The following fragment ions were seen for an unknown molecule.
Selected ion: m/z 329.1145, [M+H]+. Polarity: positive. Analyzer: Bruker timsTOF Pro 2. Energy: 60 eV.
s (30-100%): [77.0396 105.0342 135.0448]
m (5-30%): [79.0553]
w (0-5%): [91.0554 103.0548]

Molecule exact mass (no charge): 328.1059
What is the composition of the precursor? C17H17N2O5+
Fragment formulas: 135.0448 C8H7O2+; 105.0342 C7H5O+; 77.0396 C6H5+
Can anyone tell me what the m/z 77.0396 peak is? C6H5+
Determine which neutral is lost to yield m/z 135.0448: C9H10N2O3
Diagnostic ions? 91.0554 = benzyl/tropylium, 77.0396 = phenyl
What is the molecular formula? C17H16N2O5
Count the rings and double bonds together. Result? 11
Substructure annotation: amide; nitro; benzene ring
SMILES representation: Cc1c(CC(=O)NCc2cccc3c2OCO3)cccc1[N+](=O)[O-]
